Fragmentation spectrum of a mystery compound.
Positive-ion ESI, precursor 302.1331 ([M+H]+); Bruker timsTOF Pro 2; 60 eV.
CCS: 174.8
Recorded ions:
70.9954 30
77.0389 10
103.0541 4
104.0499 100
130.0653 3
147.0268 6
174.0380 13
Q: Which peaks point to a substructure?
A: 77.0389 = phenyl
Q: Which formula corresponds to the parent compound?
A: C16H19N3OS
Q: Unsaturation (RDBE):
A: 9
Q: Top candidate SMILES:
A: CC(=O)N1CCN(Cc2csc(-c3ccccc3)n2)CC1
